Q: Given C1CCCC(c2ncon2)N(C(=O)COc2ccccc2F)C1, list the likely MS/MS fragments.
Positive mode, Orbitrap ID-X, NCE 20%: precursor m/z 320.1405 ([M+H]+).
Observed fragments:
m/z|Abund|Ion
98.096|38.8|C6H12N+
123.091|2.7|C7H11N2+
125.040|4.3|C7H6FO+
168.113|5.7|C8H14N3O+
180.113|4.8|C9H14N3O+
222.129|16.5|C13H17FNO+
250.124|100.0|C14H17FNO2+
320.140|32.2|C16H19FN3O3+
